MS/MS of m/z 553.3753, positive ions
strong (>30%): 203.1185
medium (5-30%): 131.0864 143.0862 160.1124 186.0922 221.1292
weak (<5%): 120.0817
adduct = [2M+H]+
formula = C16H24N2O2
fragments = 221.1292 C12H17N2O2+; 203.1185 C12H15N2O+; 160.1124 C11H14N+; 143.0862 C11H11+; 131.0864 C10H11+
smiles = C=CCNC(=O)NCc1cccc(COC(C)(C)C)c1
name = 1-({3-[(tert-butoxy)methyl]phenyl}methyl)-3-(prop-2-en-1-yl)urea
instrument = Bruker timsTOF Pro 2
collision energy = 40 eV
ccs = 233.4
